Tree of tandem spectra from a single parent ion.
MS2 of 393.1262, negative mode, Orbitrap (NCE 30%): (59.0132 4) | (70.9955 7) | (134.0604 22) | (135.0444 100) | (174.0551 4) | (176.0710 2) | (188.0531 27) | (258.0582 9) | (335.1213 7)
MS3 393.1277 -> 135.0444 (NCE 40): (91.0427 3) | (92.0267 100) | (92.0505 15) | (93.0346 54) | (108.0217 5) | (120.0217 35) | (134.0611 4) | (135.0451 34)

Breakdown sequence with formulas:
C22H21N2O3S- -(C14H14N2OS)-> C8H7O2-
- Selected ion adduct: [M-H]-
- Identify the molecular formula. C22H22N2O3S
- Deduced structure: CC(=O)c1ccc(OCC(=O)NCc2sc(-c3ccccc3C)nc2C)cc1
